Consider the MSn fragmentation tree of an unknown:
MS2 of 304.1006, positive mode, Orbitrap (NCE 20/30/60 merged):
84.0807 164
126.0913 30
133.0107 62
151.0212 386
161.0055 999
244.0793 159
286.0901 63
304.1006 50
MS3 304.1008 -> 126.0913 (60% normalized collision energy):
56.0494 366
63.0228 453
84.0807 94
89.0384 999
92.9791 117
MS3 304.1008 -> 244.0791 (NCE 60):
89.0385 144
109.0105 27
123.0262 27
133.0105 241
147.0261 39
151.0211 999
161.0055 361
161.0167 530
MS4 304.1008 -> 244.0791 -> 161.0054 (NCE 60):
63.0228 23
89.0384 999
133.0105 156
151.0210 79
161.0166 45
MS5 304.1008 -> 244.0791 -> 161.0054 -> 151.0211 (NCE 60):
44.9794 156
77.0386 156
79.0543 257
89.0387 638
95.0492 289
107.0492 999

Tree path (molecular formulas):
C16H18NO3S+ -(C9H6O2S)-> C7H12NO+
C16H18NO3S+ -(C2H4O2)-> C14H14NOS+ -(C5H9N)-> C9H5OS+
Q: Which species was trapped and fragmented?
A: [M+H]+
Q: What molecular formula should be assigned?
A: C16H17NO3S
Q: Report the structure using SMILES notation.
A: O=C(O)CC1CCCCN1C(=O)c1cccc2ccsc12
